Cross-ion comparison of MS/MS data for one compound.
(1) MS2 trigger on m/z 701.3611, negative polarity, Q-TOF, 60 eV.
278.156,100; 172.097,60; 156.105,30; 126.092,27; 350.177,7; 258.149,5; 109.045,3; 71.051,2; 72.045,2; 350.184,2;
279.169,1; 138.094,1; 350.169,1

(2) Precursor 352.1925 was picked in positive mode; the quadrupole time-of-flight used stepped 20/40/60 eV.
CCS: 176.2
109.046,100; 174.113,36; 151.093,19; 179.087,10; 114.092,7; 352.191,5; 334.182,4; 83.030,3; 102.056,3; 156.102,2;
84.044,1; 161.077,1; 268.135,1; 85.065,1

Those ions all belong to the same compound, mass 351.1842 from 701.3611 as [2M-H]-; 351.1852 from 352.1925 as [M+H]+.
Q: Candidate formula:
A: C19H26FNO4
Q: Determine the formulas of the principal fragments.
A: from the [M+H]+ precursor, 179.087 C11H12FO+; 174.113 C8H16NO3+; 151.093 C10H12F+; 114.092 C6H12NO+; 109.046 C7H6F+
Q: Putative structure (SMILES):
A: CC(CCc1ccccc1F)C(=O)N(CCC(=O)O)C1CCOCC1
Q: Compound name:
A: 3-[4-(2-fluorophenyl)-2-methyl-N-(oxan-4-yl)butanamido]propanoic acid
